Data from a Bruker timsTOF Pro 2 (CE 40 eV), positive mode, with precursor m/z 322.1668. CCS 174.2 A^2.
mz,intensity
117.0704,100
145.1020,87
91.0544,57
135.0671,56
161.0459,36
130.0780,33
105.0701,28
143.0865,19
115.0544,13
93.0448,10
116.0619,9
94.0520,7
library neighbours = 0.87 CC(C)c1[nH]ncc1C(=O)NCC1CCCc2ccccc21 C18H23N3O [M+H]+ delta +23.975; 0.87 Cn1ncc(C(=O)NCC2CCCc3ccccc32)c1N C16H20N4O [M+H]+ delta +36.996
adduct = [M+H]+
formula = C18H19N5O
fragments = 145.1020 C11H13+; 117.0704 C9H9+; 91.0544 C7H7+
rdbe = 12
groups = urea; benzene ring; pyridine
name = 1-[(2-methylcyclopropyl)(phenyl)methyl]-3-{[1,2,4]triazolo[4,3-a]pyridin-3-yl}urea
smiles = C1C(C)C1C(NC(=O)Nc1nnc2ccccn12)c1ccccc1
